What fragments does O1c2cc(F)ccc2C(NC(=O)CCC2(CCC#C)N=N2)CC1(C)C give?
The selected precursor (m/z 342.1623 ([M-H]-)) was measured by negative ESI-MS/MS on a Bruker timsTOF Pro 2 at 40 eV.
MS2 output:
91.054 30 C7H7-
97.041 81 C4H5N2O-
111.024 327
120.047 29
136.020 469 C7H3FNO-
138.036 999 C7H5FNO-
161.042 30 C10H6FO-
177.071 85
Collision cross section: 184.3
